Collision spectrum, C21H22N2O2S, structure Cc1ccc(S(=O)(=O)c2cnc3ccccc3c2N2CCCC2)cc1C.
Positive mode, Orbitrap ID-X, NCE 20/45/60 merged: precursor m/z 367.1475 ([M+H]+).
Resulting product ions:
129.0572 / 9 "C9H7N+"; 143.0728 / 34; 156.0807 / 3; 169.0759 / 95 "C11H9N2+"; 170.0837 / 26 "C11H10N2+"; 197.1072 / 8 "C13H13N2+"; 367.1471 / 100 "C21H23N2O2S+"
